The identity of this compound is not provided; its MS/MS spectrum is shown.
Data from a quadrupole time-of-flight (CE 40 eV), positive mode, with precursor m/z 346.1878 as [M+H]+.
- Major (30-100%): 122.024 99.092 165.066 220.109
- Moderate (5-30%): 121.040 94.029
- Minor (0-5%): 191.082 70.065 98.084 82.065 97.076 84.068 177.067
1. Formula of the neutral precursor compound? C17H23N5O3
2. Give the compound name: 3-{4-[(5-tert-butyl-1,2,4-oxadiazol-3-yl)methyl]piperazine-1-carbonyl}pyridin-2-ol
3. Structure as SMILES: CC(C)(C)c1nc(CN2CCN(C(=O)c3cccnc3O)CC2)no1
